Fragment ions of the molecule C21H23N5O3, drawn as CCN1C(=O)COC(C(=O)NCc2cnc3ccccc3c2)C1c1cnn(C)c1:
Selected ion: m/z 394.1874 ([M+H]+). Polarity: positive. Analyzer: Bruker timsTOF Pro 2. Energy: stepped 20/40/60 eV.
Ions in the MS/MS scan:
|m/z (Th)|int|
|-----|-----|
|86.061|7|
|95.061|12|
|109.076|13|
|114.055|5|
|115.055|13|
|123.056|7|
|125.071|9|
|137.071|3|
|139.051|4|
|142.065|45|
|143.073|26|
|152.119|6|
|157.076|5|
|159.092|9|
|185.071|41|
|208.109|4|
|210.124|37|
|236.108|8|
|308.127|6|
|394.188|100|
CCS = 191.3
